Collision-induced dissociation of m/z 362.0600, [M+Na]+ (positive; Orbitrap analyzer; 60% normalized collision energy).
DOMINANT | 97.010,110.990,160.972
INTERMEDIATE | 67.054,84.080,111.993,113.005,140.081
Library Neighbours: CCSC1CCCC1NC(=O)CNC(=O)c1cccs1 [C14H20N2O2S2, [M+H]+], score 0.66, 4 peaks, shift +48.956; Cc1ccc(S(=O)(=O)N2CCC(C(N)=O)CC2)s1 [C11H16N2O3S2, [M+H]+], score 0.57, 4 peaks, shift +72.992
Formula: C14H17N3O3S2
Fragments: 160.972 C5H5O2S2+; 97.010 C5H5S+; 84.080 C5H10N+
Groups: sulfonamide, piperidine, thiophene, pyrimidine
Smiles: Cc1ccc(S(=O)(=O)N2CCCC(Oc3ncccn3)C2)s1
